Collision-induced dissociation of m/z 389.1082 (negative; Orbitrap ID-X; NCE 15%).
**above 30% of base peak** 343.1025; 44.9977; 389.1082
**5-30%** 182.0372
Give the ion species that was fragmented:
[M+HCOO]-
Neutral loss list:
CH2O2 (formic acid from the adduct) to 343.1025
Neutral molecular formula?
C16H19ClF2N2O2
Enter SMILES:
O=C(NC1CCC(F)(F)CC1)NC1CCOc2c(Cl)cccc21
